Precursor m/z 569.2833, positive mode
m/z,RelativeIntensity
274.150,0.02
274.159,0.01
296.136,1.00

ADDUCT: [2M+Na]+
NEUTRAL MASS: 273.1477
FORMULA: C15H19N3O2
FRAGMENTS: 296.136 C15H19N3NaO2+
INSTRUMENT: Bruker timsTOF Pro 2
COLLISION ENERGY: 20 eV
CCS: 254.8
